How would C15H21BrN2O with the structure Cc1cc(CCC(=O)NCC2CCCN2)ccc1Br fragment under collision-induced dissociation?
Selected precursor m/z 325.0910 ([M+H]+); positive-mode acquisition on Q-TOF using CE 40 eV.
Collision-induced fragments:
major [over 30%] at m/z 84.0813 182.9811 196.9965 308.0648.
moderate [5 to 30%] at m/z 118.0783.
minor [up to 5%] at m/z 101.1073 224.9917 325.0899.
